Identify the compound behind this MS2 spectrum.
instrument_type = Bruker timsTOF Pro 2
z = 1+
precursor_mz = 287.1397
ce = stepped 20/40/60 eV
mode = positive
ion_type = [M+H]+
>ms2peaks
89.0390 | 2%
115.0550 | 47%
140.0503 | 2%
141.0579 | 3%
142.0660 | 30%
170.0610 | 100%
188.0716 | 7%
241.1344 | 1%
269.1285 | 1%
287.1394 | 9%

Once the [M+H]+ adduct is accounted for, M = 287.1397 - 1.0073 = 286.1324 Da.
Got 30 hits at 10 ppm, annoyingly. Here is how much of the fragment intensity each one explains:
C7H20FN6O3P +2.0 ppm, 97%
C16H18N2O3 +2.4 ppm, 99%
C10H19N6O2P +6.0 ppm, 82%
C9H15FN8O2 +7.8 ppm, 99%
Parsimony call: C16H18N2O3 (+2.4 ppm, RDBE 9) beats C9H15FN8O2, which covers the fragments equally but needs more heteroatom kinds.
Sub-formulas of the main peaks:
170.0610 C11H8NO+, loss of C5H11NO2
142.0660 C10H8N+, loss of C6H11NO3
Annotated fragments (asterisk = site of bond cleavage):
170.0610 *C(=O)c1cccc2ccc(C)nc12
142.0660 *c1cccc2ccc(C)nc12
Our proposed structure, CCCN(CC(=O)O)C(=O)c1cccc2ccc(C)nc12, matches the formula C16H18N2O3.
